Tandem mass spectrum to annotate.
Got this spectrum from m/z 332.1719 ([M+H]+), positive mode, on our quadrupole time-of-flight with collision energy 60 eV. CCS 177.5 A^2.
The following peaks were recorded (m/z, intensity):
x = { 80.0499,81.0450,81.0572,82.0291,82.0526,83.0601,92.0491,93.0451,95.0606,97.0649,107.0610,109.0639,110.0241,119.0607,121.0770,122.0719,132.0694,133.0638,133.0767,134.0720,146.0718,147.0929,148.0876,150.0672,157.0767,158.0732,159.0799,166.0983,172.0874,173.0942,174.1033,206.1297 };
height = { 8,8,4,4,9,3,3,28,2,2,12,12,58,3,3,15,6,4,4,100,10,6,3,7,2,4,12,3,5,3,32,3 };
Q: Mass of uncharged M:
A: 331.1644
Q: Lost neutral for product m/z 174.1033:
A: C6H10N2O3
Q: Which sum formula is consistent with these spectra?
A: C16H21N5O3
Q: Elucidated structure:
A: o1cc(C(=O)NCC2CC(OC)CN2c2cc(C)ncn2)nc1C
